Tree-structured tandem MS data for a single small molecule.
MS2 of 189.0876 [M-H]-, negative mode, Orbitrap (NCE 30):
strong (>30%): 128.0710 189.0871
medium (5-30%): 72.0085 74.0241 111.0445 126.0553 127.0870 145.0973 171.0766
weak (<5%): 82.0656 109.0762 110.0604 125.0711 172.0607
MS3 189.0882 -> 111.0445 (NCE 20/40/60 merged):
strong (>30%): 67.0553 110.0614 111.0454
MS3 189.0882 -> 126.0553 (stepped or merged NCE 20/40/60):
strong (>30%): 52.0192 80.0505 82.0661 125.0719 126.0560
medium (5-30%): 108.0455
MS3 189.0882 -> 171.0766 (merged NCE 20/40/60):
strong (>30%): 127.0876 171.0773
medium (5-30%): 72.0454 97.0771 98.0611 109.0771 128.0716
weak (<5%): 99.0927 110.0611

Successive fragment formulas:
C7H13N2O4- -(CH6N2O2)-> C6H7O2-
C7H13N2O4- -(CH5NO2)-> C6H8NO2-
C7H13N2O4- -(H2O)-> C7H11N2O3-
Question: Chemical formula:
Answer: C7H14N2O4
Question: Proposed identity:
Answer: 2,6-Diaminopimelic acid
Question: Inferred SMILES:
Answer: O=C(O)C(N)CCCC(N)C(=O)O
Question: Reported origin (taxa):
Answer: Escherichia coli, Streptomyces sundarbansensis and others
